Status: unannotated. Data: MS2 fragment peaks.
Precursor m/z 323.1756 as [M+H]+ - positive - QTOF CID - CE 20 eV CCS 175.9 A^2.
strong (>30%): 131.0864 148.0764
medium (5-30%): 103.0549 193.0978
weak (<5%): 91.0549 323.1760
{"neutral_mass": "322.1681", "precursor_ion": "C20H23N2O2+", "fragments": "193.0978 C10H13N2O2+, 148.0764 C9H10NO+, 131.0864 C10H11+, 103.0549 C8H7+", "formula": "C20H22N2O2", "rdbe": "11", "groups": "amide; aniline nitrogen; benzene ring", "smiles": "O=C(CN1CCOc2ccccc21)NC1(c2ccccc2)CCC1"}
